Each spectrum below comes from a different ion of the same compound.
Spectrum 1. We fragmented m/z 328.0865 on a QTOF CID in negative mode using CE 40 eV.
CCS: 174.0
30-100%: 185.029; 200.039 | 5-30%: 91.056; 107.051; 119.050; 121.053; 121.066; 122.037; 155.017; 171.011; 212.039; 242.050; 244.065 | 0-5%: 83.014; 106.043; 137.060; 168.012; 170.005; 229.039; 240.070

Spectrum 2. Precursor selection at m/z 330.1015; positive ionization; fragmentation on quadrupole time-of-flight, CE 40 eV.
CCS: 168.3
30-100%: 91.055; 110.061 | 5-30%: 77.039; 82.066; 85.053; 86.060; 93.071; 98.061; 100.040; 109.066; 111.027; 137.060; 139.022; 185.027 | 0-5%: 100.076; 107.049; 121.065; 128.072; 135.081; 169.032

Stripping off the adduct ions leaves 329.0938 from 328.0865 as [M-H]-; 329.0942 from 330.1015 as [M+H]+.
Composition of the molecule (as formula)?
C14H19NO6S
For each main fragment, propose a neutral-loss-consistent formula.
from the [M-H]- precursor, 244.065 C10H14NO4S-; 242.050 C10H12NO4S-; 212.039 C9H10NO3S-; 200.039 C8H10NO3S-; 185.029 C8H9O3S-
Predicted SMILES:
COc1ccc(C)cc1S(=O)(=O)N1CCOC(CC(=O)O)C1
Title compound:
2-[4-(2-methoxy-5-methylbenzenesulfonyl)morpholin-2-yl]acetic acid
